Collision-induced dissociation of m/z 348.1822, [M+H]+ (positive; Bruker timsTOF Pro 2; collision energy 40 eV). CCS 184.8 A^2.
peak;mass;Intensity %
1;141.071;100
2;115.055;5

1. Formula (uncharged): C20H21N5O
2. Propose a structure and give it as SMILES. NC(=O)c1cncc(N2CCN(Cc3cccc4ccccc34)CC2)n1
